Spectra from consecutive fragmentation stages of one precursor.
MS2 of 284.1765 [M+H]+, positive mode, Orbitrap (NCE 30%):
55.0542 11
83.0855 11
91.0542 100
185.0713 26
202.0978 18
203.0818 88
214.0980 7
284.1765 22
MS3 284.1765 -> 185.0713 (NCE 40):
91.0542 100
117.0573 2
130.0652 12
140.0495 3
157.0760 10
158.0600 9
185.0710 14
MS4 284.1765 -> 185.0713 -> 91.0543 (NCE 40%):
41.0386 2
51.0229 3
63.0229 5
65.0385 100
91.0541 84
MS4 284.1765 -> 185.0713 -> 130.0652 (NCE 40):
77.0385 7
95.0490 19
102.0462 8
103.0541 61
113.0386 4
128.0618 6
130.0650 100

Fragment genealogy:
C17H22N3O+ -(C6H13N)-> C11H9N2O+ -(C4H2N2O)-> C7H7+
C17H22N3O+ -(C6H13N)-> C11H9N2O+ -(C2HNO)-> C9H8N+
Question: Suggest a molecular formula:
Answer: C17H21N3O
Question: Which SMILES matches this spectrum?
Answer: CC1(C)CCCN1C(=O)c1ccn(Cc2ccccc2)n1
